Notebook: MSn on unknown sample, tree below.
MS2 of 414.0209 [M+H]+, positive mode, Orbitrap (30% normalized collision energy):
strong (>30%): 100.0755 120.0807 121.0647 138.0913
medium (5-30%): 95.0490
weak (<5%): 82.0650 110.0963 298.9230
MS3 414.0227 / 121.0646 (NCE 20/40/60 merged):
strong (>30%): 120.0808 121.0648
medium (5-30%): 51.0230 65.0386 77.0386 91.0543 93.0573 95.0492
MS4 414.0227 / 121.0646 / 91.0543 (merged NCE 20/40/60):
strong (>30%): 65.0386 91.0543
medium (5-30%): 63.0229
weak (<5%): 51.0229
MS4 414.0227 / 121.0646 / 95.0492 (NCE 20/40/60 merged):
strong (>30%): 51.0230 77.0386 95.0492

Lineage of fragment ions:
C16H18BrClN3O3+, minus C8H9BrClN3O2 gives C8H9O+, minus CH2O gives C7H7+
C16H18BrClN3O3+, minus C8H9BrClN3O2 gives C8H9O+, minus C2H2 gives C6H7O+
What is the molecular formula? C16H17BrClN3O3
Based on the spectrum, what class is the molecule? Organoheterocyclic compounds > Diazanaphthalenes > Benzodiazines
Structure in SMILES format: c12cc(Cl)c(Br)cc1ncn(CC(=O)CC1NCCCC1O)c2=O
So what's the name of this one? Halofuginone
Organisms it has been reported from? Hydrangea febrifuga
